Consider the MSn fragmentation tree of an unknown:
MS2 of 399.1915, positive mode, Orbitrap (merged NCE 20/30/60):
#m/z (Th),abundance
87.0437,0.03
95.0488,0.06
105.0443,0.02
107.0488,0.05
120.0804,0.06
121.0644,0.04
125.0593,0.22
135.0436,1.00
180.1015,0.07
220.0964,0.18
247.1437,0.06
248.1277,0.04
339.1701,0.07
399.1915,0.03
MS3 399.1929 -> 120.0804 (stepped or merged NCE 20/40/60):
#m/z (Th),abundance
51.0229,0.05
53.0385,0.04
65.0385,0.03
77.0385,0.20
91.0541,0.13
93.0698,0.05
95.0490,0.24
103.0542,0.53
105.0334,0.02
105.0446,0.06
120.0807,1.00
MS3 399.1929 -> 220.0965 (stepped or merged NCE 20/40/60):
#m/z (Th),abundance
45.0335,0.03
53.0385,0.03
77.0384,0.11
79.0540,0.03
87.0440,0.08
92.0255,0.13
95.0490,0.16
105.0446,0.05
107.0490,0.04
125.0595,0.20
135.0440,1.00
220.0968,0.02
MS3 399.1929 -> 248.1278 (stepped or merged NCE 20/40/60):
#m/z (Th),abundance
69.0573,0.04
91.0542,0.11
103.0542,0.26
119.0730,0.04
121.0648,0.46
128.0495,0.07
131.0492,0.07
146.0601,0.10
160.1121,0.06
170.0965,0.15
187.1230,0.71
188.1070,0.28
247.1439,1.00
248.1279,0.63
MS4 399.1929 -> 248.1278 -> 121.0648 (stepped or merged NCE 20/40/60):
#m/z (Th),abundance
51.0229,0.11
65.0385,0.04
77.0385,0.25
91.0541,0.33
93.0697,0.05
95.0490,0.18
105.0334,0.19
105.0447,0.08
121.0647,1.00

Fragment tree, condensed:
C22H27N2O5+ -(C14H17NO5)-> C8H10N+
C22H27N2O5+ -(C10H13NO2)-> C12H14NO3+
C22H27N2O5+ -(C8H9NO2)-> C14H18NO3+ -(C6H9NO2)-> C8H9O+
Adduct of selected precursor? [M+H]+. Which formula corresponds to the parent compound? C22H26N2O5. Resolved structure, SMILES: c1c(OC)cccc1C(=O)NCCCC(=O)NC(Cc1ccccc1)C(=O)OC.
